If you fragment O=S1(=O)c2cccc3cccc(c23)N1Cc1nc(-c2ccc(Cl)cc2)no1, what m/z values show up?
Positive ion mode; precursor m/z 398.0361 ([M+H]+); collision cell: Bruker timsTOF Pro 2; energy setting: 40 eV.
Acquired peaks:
m/z       I         Ion
-----------------------------
127.055   37        C10H7+
154.066   74        C11H8N+
170.061   5
172.022   6         C10H6NS+
173.030   25        C10H7NS+
201.024   5
218.027   100       C11H8NO2S+
Collision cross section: 187.9
